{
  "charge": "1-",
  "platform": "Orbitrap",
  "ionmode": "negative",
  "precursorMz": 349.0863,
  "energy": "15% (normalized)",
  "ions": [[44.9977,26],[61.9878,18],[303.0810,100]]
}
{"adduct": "[M+HCOO]-", "candidate_formulas": "C15H16N2O3S (-0.2 ppm), C13H18F2N2S2 (+0.5 ppm), C13H18FO5P (+1.7 ppm), C23H12O (-2.4 ppm), C11H20F3O2PS (+2.4 ppm); 31 CHNOPSFCl formulas within 5 ppm", "formula": "C15H16N2O3S", "fragments": "303.0810 C15H15N2O3S-", "smiles": "CS(=O)(=O)c1ccc(NCc2ccc(C(N)=O)cc2)cc1"}
